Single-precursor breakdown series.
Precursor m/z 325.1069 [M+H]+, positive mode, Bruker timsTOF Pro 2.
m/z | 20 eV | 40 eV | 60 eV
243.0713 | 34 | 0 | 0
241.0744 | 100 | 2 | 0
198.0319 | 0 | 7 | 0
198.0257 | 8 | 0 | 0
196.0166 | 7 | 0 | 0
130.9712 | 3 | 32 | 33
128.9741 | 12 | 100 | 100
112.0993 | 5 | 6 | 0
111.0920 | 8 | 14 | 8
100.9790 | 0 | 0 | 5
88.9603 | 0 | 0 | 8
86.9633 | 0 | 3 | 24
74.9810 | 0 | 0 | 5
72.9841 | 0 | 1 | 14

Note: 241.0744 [C11H14ClN2O2+] is the top peak at low CE, replaced by 128.9741 [C5H2ClO2+] once the energy is high.
Question: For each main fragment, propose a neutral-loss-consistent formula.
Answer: 241.0744 C11H14ClN2O2+, 128.9741 C5H2ClO2+, 111.0920 C6H11N2+, 72.9841 C3H2Cl+
Question: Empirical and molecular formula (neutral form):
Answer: C14H17ClN4O3
Question: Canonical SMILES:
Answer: Cc1nc(CN(C)C2CCN(C(=O)c3ccoc3Cl)C2)no1
